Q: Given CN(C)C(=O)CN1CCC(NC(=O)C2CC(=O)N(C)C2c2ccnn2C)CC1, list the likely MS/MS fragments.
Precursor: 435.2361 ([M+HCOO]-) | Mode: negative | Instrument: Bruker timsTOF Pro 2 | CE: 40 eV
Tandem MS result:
mz = [390.224, 389.230, 332.209, 266.151, 265.142, 238.157, 204.080, 176.081, 164.081, 121.079, 112.041, 98.024]
intensity = [24, 776, 341, 999, 148, 33, 43, 23, 24, 65, 32, 62]
label = ["", "C19H29N6O3-", "C17H26N5O2-", "C13H20N3O3-", "", "C12H20N3O2-", "", "C9H10N3O-", "", "C7H9N2-", "C5H6NO2-", "C4H4NO2-"]
Collision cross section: 209.4
